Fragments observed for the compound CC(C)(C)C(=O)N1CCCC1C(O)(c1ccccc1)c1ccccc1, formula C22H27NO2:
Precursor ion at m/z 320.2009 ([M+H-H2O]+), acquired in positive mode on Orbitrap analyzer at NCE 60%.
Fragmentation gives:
57.0696 100 C4H9+
130.0649 6
158.0962 4 C11H12N+
236.1435 8 C17H18N+
